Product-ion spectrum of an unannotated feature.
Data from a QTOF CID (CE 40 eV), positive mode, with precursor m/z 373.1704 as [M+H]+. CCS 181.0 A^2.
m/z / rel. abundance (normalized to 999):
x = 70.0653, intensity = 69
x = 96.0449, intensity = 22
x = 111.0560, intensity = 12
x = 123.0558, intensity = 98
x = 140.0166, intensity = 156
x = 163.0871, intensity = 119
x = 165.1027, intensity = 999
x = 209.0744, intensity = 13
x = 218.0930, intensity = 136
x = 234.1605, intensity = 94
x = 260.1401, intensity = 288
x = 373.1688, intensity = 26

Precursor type [M+H]+; M(neutral) = 373.1704 - 1.0073 = 372.1631 Da.
Elemental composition C19H24N4O2S (+3.0 ppm, RDBE 10), picked from 83 formulas within 10 ppm.
Fragment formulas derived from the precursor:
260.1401 C14H18N3O2+, loss of C5H7NS
234.1605 C13H20N3O+, loss of C6H5NOS
218.0930 C11H12N3O2+, loss of C8H13NS
165.1027 C9H13N2O+, loss of C10H12N2OS
163.0871 C9H11N2O+, loss of C10H14N2OS
140.0166 C6H6NOS+, loss of C13H19N3O
123.0558 C6H7N2O+, loss of C13H18N2OS
Candidate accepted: C1C(Oc2cccnc2N2CCCC2)CCN1C(=O)Nc1cscc1C, C19H24N4O2S.
Isomers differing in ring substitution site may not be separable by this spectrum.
